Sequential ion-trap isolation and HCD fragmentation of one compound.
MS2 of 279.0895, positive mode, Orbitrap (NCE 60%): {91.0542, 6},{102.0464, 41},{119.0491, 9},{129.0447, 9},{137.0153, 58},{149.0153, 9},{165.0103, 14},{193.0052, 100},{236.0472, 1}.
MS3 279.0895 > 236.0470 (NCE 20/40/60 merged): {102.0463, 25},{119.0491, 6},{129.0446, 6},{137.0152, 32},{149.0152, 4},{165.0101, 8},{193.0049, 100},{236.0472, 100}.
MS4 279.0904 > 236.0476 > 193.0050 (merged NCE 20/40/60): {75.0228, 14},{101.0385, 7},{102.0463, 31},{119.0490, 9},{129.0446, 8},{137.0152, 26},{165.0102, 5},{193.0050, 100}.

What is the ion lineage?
C14H16ClN2O2+ -(C2H5N)-> C12H11ClNO2+ -(C2H5N)-> C10H6ClO2+
1. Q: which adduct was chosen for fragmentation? [M+H]+
2. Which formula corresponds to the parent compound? C14H15ClN2O2
3. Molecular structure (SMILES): Cc1c(C(=O)N2CCNCC2)oc2c(Cl)cccc12
